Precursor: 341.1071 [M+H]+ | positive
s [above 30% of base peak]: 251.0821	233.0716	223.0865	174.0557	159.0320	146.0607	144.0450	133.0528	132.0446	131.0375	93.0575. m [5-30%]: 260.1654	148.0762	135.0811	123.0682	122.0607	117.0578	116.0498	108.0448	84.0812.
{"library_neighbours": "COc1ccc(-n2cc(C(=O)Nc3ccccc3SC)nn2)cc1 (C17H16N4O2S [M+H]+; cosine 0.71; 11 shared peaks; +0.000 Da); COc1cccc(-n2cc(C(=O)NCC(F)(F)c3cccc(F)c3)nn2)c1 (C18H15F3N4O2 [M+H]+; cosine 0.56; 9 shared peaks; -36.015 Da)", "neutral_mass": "340.0994", "formula": "C17H16N4O2S", "fragments": "122.0607 C7H8NO+; 93.0575 C6H7N+", "rdbe": "12", "smiles": "c1(NC(=O)c2cn(-c3ccc(OC)cc3)nn2)cccc(SC)c1", "instrument": "Bruker timsTOF Pro 2", "collision_energy": "40 eV", "ccs": "180.1"}
